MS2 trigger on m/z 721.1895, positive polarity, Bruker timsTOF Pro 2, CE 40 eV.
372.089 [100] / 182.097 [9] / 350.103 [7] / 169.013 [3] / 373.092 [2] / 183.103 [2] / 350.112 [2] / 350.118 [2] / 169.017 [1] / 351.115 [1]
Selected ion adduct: [2M+Na]+. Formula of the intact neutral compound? C17H17ClFN3O2. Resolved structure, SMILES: O=C(NCc1ccc(Cl)cn1)N1CCOC(c2cccc(F)c2)C1. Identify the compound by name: N-[(5-chloropyridin-2-yl)methyl]-2-(3-fluorophenyl)morpholine-4-carboxamide.
